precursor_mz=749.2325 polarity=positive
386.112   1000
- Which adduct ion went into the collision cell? [2M+Na]+
- Give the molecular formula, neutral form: C20H17N3O4
- Instrument: Bruker timsTOF Pro 2
- Energy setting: 60 eV
- Collision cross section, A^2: 252.7
